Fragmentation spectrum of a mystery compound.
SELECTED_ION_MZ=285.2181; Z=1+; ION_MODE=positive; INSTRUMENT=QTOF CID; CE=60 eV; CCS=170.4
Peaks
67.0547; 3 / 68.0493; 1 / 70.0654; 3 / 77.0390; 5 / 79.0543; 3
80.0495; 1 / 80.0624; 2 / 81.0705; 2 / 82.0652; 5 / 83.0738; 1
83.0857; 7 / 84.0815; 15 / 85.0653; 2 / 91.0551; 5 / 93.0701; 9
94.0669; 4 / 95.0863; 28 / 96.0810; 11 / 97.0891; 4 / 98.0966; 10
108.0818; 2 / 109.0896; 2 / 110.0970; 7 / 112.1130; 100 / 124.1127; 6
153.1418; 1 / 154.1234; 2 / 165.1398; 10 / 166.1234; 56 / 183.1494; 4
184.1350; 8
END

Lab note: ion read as [M+H]+, so M = 285.2181 - 1.0073 = 284.2108 Da.
formula_candidates=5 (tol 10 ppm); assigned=C15H28N2O3; error=+2.9 ppm; rdbe=3
Given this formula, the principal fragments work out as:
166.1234 C10H16NO+, loss of C5H13NO2
165.1398 C10H17N2+, loss of C5H12O3
112.1130 C7H14N+, loss of C8H15NO3
98.0966 C6H12N+, loss of C9H17NO3
96.0810 C6H10N+, loss of C9H19NO3
95.0863 C7H11+, loss of C8H18N2O3
84.0815 C5H10N+, loss of C10H19NO3; tetrahydropyridinium (piperidine type)
Proposed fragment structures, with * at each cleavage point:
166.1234 *CCC(=O)N1CCCC(C)C1C*
96.0810 *C1C(C)CCCN1*
84.0815 *CC(C)C(*)CN
Correct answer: CC1CCCN(C(=O)CCOC2CCOCC2)C1CN with formula C15H28N2O3
